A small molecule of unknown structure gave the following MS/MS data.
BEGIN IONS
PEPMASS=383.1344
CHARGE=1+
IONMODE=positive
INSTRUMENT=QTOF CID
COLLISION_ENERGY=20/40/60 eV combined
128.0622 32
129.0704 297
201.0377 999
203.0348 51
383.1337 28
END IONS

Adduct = [M+H]+
Formula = C20H19FN4OS
Smiles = Cc1cc(C(=O)N2CCN(c3ncc(F)cn3)CC2)sc1-c1ccccc1
